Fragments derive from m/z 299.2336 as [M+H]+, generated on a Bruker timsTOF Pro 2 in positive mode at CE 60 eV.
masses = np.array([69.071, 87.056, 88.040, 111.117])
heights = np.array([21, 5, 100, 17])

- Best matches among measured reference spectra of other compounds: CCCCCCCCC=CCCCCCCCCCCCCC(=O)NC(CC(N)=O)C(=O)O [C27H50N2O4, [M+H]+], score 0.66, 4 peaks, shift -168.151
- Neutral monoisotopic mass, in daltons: 298.2256
- Best-fit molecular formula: C16H30N2O3
- Compound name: 2-[(butan-2-yl)({[(2,3-dimethylcyclohexyl)carbamoyl]methyl})amino]acetic acid
- Proposed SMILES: CCC(C)N(CC(=O)O)CC(=O)NC1CCCC(C)C1C
